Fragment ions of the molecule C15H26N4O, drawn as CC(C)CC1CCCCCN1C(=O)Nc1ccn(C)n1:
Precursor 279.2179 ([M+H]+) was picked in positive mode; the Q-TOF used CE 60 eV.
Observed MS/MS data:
major, over 30%: 124.051, 96.056 | moderate, 5 to 30%: 98.071, 98.060, 83.085, 83.048, 81.045, 69.070
CCS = 169.0
